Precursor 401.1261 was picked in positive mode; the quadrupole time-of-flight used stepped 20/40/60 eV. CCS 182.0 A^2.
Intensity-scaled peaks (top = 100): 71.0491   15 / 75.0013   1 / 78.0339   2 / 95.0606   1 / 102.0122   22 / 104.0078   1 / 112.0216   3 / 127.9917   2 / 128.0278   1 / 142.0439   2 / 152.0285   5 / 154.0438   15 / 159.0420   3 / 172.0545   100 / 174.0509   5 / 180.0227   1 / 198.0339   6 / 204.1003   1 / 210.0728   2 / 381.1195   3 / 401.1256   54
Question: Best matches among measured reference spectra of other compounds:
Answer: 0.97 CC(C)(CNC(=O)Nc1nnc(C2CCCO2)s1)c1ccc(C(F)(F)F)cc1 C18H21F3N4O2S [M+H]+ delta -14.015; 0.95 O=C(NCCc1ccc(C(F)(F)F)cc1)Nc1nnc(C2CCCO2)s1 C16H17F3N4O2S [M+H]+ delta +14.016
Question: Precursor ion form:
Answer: [M+H]+
Question: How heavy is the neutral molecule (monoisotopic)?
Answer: 400.1181
Question: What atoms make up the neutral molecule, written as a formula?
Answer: C17H19F3N4O2S
Question: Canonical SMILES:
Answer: CC(CNC(=O)Nc1nnc(C2CCCO2)s1)c1ccc(C(F)(F)F)cc1
